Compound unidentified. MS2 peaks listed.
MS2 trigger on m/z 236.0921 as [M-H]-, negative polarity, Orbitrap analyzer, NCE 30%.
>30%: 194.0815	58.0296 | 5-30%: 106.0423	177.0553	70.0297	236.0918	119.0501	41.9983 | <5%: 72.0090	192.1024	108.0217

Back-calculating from [M-H]-, 236.0921 + 1.0073 yields a neutral mass of 237.0994 Da.
Candidate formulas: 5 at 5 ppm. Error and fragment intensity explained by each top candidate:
C7H16ClN5O2 +0.5 ppm, 100%
C6H16N5O3P +1.3 ppm, 100%
C12H15NO4 -3.1 ppm, 100%
Equal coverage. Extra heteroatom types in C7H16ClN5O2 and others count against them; C12H15NO4 stands (-3.1 ppm, RDBE 6).
Which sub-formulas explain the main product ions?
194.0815 C10H12NO3-, loss of ketene (C2H2O)
177.0553 C10H9O3-, loss of C2H5NO
119.0501 C8H7O-, loss of C4H7NO3
106.0423 C7H6O-, loss of C5H8NO3
70.0297 C3H4NO-, loss of C9H10O3
58.0296 C2H4NO-, loss of C10H10O3
41.9983 CNO-, loss of C11H14O3; cyanate
The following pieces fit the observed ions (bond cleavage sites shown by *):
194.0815 *NC(Cc1ccc(OC)cc1)C(=O)O
177.0553 *C(Cc1ccc(OC)cc1)C(=O)O
119.0501 *Cc1ccc(OC)cc1
106.0423 *c1ccc(OC)cc1
Which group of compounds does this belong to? Organic acids and derivatives > Carboxylic acids and derivatives > Amino acids, peptides, and analogues
Identified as 2-acetamido-3-(4-methoxyphenyl)propanoic Acid (C12H15NO4); SMILES: COc1ccc(CC(NC(C)=O)C(=O)O)cc1
